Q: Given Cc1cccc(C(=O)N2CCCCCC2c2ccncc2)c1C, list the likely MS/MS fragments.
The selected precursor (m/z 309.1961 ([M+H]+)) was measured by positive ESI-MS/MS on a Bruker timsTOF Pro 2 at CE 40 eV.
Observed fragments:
S (30-100%): 105.0703 [C8H9+] / 133.0655 [C9H9O+]
M (5-30%): 80.0498 [C5H6N+] / 175.1237 [C11H15N2+] / 176.1309 [C11H16N2+] / 309.1957 [C20H25N2O+]
W (0-5%): 103.0551 [C8H7+] / 106.0652 [C7H8N+] / 107.0605 [C6H7N2+] / 118.0425 [C8H6O+] / 147.0919 [C9H11N2+]
Ion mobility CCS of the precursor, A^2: 179.7
